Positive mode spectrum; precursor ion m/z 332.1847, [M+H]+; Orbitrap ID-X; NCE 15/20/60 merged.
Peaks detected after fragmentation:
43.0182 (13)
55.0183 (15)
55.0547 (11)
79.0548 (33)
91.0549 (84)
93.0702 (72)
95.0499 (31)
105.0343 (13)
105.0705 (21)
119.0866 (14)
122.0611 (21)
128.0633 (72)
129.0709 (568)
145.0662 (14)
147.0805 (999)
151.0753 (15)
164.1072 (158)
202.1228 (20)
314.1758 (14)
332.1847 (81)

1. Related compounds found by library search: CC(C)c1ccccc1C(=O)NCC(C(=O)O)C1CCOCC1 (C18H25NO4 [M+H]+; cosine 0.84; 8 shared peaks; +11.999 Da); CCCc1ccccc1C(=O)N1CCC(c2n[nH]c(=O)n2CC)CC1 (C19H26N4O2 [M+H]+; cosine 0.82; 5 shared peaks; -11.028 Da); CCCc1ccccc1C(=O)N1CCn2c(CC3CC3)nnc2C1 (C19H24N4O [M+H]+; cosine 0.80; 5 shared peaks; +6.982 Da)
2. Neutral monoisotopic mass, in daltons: 331.1784
3. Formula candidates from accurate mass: C9H23F2N7O4 (-1.6 ppm), C10H24F3N7S (+2.5 ppm), C19H25NO4 (-2.8 ppm), C11H27ClFN5O3 (-3.7 ppm); 14 CHNOPSFCl formulas within 5 ppm
4. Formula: C19H25NO4
5. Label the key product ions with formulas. 129.0709 C10H9+, 128.0633 C10H8+, 93.0702 C7H9+, 91.0549 C7H7+, 79.0548 C6H7+
6. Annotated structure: CC(C)c1ccccc1C(=O)NC1CCOC2(C1)CC(C(=O)O)C2
7. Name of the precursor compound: 8-[2-(propan-2-yl)benzamido]-5-oxaspiro[3.5]nonane-2-carboxylic acid
